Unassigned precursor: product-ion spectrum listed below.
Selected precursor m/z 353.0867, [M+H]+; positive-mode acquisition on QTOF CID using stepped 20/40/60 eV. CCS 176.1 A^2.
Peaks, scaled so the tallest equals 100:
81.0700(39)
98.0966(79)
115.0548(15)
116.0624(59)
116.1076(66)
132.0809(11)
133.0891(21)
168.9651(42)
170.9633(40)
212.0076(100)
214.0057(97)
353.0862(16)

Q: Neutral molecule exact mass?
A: 352.0786
Q: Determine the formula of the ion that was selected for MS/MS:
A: C16H22BrN2O2+
Q: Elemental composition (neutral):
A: C16H21BrN2O2
Q: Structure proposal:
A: O=C(NC1CCCCC1O)NC1CC1c1ccc(Br)cc1
